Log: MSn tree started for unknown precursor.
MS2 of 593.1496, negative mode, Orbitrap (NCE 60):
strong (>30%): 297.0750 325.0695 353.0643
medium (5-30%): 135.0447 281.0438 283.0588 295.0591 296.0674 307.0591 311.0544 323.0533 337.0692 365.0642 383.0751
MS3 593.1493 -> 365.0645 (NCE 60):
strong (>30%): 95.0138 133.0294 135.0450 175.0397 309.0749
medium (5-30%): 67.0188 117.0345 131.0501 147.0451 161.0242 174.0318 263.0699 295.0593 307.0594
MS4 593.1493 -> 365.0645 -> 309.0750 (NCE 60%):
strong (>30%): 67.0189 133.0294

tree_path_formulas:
C27H29O15- -(C7H16O8)-> C20H13O7- -(C2O2)-> C18H13O5-
1. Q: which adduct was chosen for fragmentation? [M-H]-
2. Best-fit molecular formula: C27H30O15
3. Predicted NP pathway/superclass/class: Shikimates and Phenylpropanoids > Isoflavonoids > Isoflavones
4. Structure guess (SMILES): c1(C2OC(CO)C(O)C(O)C2O)c(O)c(C2OC(CO)C(O)C(O)C2O)c2occ(-c3ccc(O)cc3)c(=O)c2c1O
5. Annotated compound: Paniculatin
6. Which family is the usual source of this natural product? Rutaceae
